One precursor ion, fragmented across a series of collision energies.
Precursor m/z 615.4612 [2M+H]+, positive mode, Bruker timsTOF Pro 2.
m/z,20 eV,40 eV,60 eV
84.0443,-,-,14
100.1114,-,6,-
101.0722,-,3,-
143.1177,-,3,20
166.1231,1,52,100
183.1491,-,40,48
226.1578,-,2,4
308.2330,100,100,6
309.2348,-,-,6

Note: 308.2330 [C17H30N3O2+] is the top peak at low CE, replaced by 166.1231 [C10H16NO+] once the energy is high.
Formula	C17H29N3O2
Smiles	O=C(NC1CCCCC1)NC1CC(=O)N(C2CCCCC2)C1
Name	1-cyclohexyl-3-(1-cyclohexyl-5-oxopyrrolidin-3-yl)urea
